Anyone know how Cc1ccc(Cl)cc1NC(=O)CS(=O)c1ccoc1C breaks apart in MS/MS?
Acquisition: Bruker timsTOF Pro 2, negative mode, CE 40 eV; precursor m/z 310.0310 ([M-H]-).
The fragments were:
79.0188 5 = C5H3O-
80.0266 2
127.9946 2
140.0265 40 = C7H7ClN-
144.0457 2 = C9H6NO-
145.0528 49 = C9H7NO-
166.0056 12 = C8H5ClNO-
180.0219 100 = C9H7ClNO-
CCS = 166.8
